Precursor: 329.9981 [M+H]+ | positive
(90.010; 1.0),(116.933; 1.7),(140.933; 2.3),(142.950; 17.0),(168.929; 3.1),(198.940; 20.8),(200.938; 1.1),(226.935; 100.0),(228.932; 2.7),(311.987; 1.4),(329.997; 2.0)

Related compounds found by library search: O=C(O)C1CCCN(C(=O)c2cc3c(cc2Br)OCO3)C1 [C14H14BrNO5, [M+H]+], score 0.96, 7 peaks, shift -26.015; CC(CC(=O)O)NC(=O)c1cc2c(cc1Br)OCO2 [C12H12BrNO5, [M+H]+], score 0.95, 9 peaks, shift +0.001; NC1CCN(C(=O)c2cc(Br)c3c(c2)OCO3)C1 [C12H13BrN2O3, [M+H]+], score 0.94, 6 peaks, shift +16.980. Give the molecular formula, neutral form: C12H12BrNO5. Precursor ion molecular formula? C12H13BrNO5+. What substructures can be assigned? carboxylic acid, amide, benzene ring, aryl bromide. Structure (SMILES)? CN(CCC(=O)O)C(=O)c1cc2c(cc1Br)OCO2. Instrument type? Bruker timsTOF Pro 2. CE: stepped 20/40/60 eV. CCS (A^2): 158.7.
